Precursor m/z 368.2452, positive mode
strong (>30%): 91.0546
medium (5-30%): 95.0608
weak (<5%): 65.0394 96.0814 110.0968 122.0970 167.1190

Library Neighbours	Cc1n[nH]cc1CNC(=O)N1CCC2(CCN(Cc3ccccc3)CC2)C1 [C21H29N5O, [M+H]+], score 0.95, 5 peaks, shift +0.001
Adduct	[M+H]+
Formula	C21H29N5O
Fragments	95.0608 C5H7N2+; 91.0546 C7H7+
Diagnostic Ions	91.0546 = benzyl/tropylium
Smiles	CC(NC(=O)N1CCC2(CCN(Cc3ccccc3)CC2)C1)c1cn[nH]c1
Name	8-benzyl-N-[1-(1H-pyrazol-4-yl)ethyl]-2,8-diazaspiro[4.5]decane-2-carboxamide
Instrument	Bruker timsTOF Pro 2
Collision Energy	60 eV
Ccs	196.7
